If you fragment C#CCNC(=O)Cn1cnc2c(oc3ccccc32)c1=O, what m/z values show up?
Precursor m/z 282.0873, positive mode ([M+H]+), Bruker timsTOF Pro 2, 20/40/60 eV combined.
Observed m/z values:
187.0512:999[C10H7N2O2+] 282.0881:768[C15H12N3O3+] 169.0401:67[C10H5N2O+] 104.0501:64 132.0449:59 170.0244:47[C10H4NO2+] 114.0345:39 199.0517:38[C11H7N2O2+] 160.0403:38 227.0456:35[C12H7N2O3+] 116.0501:29 89.0390:28
Collision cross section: 166.4
